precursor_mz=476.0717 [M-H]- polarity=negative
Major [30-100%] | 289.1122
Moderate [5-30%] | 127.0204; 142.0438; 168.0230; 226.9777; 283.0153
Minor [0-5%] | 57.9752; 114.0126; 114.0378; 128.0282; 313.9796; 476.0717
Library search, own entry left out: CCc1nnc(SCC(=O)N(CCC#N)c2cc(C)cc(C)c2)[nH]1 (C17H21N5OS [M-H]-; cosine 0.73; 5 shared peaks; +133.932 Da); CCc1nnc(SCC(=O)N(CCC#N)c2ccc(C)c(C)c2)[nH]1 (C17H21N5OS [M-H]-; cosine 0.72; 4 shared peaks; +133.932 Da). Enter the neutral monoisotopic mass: 477.0793. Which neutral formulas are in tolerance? C21H21Cl2N5O2S (-0.7 ppm), C20H19ClF3NO7 (-2.6 ppm), C22H22Cl2N3O3P (+2.9 ppm); 214 CHNOPSFCl formulas within 5 ppm. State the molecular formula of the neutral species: C21H21Cl2N5O2S. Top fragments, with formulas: 289.1122 C14H17N4OS-, 283.0153 C11H9Cl2N4O-, 168.0230 C6H6N3OS-, 142.0438 C5H8N3S-, 127.0204 C4H5N3S-. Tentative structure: CC(NC(=O)CSc1nnc(CC(=O)Nc2ccc(Cl)c(Cl)c2)n1C)c1ccccc1. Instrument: Orbitrap ID-X. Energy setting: 30% (normalized).
